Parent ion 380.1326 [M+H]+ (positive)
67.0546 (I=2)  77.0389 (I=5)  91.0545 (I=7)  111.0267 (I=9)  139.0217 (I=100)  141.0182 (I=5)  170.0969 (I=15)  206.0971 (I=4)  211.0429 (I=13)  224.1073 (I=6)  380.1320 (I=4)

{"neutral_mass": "379.1242", "candidate_formulas": "C15H21N7OS2 (+1.1 ppm), C22H21NO3S (+2.9 ppm), C15H15F6N5 (+5.7 ppm), C17H21F4NO2S (+6.4 ppm); 114 CHNOPSFCl formulas within 10 ppm", "formula": "C22H21NO3S", "smiles": "Cc1ccc(S(=O)(=O)CCC(=O)Nc2ccccc2-c2ccccc2)cc1", "instrument": "Bruker timsTOF Pro 2", "collision_energy": "20/40/60 eV combined", "ccs": "192.5"}
